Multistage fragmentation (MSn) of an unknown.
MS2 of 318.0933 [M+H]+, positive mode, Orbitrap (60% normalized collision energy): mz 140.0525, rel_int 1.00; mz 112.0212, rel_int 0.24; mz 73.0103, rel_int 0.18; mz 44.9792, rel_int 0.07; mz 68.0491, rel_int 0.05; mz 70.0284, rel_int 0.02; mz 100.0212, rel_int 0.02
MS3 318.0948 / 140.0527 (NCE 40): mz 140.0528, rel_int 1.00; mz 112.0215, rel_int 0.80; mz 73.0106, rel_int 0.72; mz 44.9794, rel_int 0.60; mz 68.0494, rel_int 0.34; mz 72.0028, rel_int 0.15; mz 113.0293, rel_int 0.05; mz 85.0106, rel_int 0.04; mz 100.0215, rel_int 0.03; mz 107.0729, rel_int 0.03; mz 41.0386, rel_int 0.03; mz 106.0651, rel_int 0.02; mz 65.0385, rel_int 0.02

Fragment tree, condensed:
C12H20N3O3S2+, minus C5H10N2O3S gives C7H10NS+
- Molecular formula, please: C12H19N3O3S2
- Tentative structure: CCC(NC(=O)N1CCS(=O)(=O)CC1)c1nc(C)cs1
